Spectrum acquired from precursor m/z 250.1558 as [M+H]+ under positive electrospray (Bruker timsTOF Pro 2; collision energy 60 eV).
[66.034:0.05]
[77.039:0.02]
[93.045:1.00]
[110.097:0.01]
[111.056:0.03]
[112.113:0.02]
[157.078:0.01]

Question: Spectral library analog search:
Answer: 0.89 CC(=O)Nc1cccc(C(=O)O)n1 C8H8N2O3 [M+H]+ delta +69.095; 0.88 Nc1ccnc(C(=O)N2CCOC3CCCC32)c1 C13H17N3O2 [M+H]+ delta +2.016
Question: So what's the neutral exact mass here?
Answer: 249.1477
Question: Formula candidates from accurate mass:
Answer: C13H19N3O2 (+3.2 ppm), C11H24NO3P (-3.4 ppm), C12H24ClNO2 (-4.1 ppm); 5 CHNOPSFCl formulas within 10 ppm
Question: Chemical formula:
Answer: C13H19N3O2
Question: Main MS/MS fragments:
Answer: 93.045 C5H5N2+, 66.034 C4H4N+
Question: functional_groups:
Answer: amide; alcohol
Question: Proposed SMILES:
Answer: Cc1cnc(C(=O)N2CCCC(CO)CC2)cn1
